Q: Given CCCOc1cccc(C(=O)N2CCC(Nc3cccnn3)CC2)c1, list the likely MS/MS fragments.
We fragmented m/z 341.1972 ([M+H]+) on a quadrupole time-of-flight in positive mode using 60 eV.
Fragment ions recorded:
above 30% of base peak at m/z 163.077 [C10H11O2+]	121.030 [C7H5O2+]	93.035 [C6H5O+].
5-30% at m/z 135.081 [C9H11O+]	91.055 [C7H7+].
below 5% at m/z 115.055 [C9H7+]	107.050 [C7H7O+]	105.071 [C8H9+]	96.056 [C4H6N3+]	79.056 [C6H7+]	77.040 [C6H5+].
Collision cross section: 185.4
